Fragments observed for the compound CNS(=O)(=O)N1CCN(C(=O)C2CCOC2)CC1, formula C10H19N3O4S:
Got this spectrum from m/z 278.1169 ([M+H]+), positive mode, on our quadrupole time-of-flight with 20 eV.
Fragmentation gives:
strong (>30%): 278.1178 [C10H20N3O4S+] 185.1291 [C9H17N2O2+] 180.0810 [C5H14N3O2S+] 87.0926 [C4H11N2+]
medium (5-30%): 149.0387 [C4H9N2O2S+] 130.0872 [C6H12NO2+] 99.0449 [C5H7O2+]
CCS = 154.9
